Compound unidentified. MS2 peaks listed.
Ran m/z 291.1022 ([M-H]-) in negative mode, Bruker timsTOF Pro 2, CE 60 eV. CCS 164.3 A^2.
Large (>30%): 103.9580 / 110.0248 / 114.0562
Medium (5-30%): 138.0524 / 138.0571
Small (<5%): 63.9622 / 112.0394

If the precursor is [M-H]-, then M = 291.1022 + 1.0073 = 292.1095 Da.
Considering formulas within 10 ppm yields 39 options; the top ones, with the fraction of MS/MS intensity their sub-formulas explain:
C11H20N2O5S +0.6 ppm, 100%
C12H22ClN2O2P -4.3 ppm, 97%
C9H19F3N2O3S +9.0 ppm, 81%
Peak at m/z 63.9622: consistent with O2S- from C11H20N2O5S, impossible for C12H22ClN2O2P.
We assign C11H20N2O5S, which fits the MS/MS peaks best (+0.6 ppm; RDBE = 3).
Identify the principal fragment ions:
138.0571 C7H8NO2-, loss of C4H11NO3S
114.0562 C5H8NO2-, loss of C6H11NO3S
110.0248 C5H4NO2-, loss of C6H15NO3S
103.9580 C2O3S-, loss of C9H19N2O2
Here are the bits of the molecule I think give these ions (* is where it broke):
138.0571 *CC(=O)N1CCCC1C(*)=O
114.0562 *N1CCCC1C(=O)O
103.9580 *C(=O)CS(*)(=O)=O
This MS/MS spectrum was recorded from CCN(CC)S(=O)(=O)CC(=O)N1CCCC1C(=O)O, which has the formula C11H20N2O5S.
